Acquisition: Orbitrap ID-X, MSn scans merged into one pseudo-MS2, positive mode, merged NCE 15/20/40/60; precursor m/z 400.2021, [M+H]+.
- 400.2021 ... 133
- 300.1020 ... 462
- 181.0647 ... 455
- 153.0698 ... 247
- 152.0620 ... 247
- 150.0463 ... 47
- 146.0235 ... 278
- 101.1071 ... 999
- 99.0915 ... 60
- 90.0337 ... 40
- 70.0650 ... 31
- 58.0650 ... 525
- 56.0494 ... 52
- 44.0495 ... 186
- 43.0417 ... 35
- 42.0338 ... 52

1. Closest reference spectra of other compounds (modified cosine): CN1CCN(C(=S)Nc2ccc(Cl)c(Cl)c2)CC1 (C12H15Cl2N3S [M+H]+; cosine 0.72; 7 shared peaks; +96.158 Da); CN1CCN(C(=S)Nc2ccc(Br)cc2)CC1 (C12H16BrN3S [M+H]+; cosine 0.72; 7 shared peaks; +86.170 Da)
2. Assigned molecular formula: C25H25N3O2
3. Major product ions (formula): 300.1020 C20H14NO2+, 181.0647 C13H9O+, 153.0698 C12H9+, 152.0620 C12H8+, 146.0235 C8H4NO2+, 101.1071 C5H13N2+, 58.0650 C3H8N+, 44.0495 C2H6N+
4. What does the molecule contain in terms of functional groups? amide; tertiary amine; benzene ring; piperazine
5. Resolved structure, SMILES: CN1CCN(C(=O)c2ccccc2NC(=O)c2ccc(-c3ccccc3)cc2)CC1
